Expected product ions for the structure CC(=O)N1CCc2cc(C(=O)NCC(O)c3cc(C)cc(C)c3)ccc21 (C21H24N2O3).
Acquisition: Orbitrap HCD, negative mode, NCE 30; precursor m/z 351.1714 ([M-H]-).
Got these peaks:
118.0659 9
160.0763 100
203.0818 14
215.0819 16
217.0977 73
245.0926 71
349.1549 10
351.1712 39
